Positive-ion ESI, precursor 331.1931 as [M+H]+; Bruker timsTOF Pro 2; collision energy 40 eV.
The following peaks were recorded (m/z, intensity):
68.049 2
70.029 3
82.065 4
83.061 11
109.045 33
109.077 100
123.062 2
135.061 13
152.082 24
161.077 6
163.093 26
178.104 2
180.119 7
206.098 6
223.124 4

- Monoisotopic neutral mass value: 330.1856
- What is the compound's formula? C18H23FN4O
- Diagnostic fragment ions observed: 109.045 = fluorobenzyl
- Substructure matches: urea, benzene ring, pyrrolidine, pyrazole, aryl fluoride
- SMILES: c1(CC2CCN(C(=O)NC(C)c3cnn(C)c3)C2)ccc(F)cc1
- What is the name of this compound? 3-[(4-fluorophenyl)methyl]-N-[1-(1-methyl-1H-pyrazol-4-yl)ethyl]pyrrolidine-1-carboxamide
